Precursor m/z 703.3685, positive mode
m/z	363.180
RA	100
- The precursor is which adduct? [2M+Na]+
- Elemental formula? C19H24N4O2
- Assign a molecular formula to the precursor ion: C38H48N8NaO4+
- MS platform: Bruker timsTOF Pro 2
- CE: stepped 20/40/60 eV
- CCS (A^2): 253.2
